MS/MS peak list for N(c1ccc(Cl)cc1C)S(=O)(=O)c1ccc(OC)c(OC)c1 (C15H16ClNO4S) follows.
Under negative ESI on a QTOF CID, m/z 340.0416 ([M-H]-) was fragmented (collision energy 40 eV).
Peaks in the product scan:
95.0148[12]
122.0375[23]
137.0611[20] <C8H9O2->
138.0325[16]
156.9967[8] <C6H5O3S->
176.0269[6]
182.0618[7]
184.9911[8] <C7H5O4S->
185.9992[9]
190.0430[6]
201.0235[16] <C8H9O4S->
210.0564[53]
218.0381[20]
225.0798[33]
228.0231[25]
246.0333[100]
260.0488[22]
296.0150[14] <C13H11ClNO3S->
309.9956[25] <C13H9ClNO4S->
324.0113[33] <C14H11ClNO4S->
